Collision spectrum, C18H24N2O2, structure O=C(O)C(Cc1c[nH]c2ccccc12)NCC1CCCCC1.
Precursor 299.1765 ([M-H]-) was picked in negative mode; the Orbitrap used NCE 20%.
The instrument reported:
peak_mz: 299.1776 170.1189 116.0507
rel_int: 100 10 5
ann: [C18H23N2O2-] [C9H16NO2-] [C8H6N-]
